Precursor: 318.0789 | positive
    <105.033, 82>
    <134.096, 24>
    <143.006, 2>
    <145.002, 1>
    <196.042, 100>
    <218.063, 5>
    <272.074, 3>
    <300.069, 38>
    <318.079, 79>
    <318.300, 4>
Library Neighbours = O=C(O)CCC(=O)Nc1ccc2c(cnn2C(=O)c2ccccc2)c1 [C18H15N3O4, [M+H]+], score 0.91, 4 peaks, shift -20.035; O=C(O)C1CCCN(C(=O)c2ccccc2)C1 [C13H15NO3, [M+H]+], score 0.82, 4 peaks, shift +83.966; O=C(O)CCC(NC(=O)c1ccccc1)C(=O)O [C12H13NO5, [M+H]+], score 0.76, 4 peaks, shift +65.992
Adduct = [M+H]+
Formula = C16H15NO4S
Fragments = 300.069 C16H14NO3S+; 196.042 C9H10NO2S+; 105.033 C7H5O+
Diagnostic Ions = 105.033 = benzoyl
Name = (8-benzoyl-5-oxo-2,3,6,7-tetrahydro-5H-[1,3]thiazolo[3,2-a]pyridin-6-yl)acetic acid
Smiles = O=C(O)CC1CC(C(=O)c2ccccc2)=C2SCCN2C1=O
Instrument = Orbitrap ID-X
Collision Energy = NCE 20
